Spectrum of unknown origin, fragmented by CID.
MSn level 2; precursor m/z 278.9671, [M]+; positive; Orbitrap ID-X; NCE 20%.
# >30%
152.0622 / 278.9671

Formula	C12H8I+
Smiles	c1ccc2c(c1)[I+]c1ccccc1-2
Name	Diphenyleneiodonium
